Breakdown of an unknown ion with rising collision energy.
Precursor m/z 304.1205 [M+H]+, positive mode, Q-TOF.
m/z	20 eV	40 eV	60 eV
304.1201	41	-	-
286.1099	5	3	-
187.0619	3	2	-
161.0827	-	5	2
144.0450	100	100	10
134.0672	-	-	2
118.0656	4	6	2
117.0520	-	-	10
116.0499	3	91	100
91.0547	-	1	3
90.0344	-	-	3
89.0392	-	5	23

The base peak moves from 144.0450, C9H6NO+, at the lowest energy to 116.0499, C8H6N+, at the highest.
- For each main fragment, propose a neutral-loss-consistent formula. 144.0450 C9H6NO+; 116.0499 C8H6N+
- what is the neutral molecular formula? C17H13N5O
- Canonical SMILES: O=C(Nc1cccc(-c2nnc[nH]2)c1)c1cccc2cc[nH]c12
- Molecule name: N-[3-(4H-1,2,4-triazol-3-yl)phenyl]-1H-indole-7-carboxamide
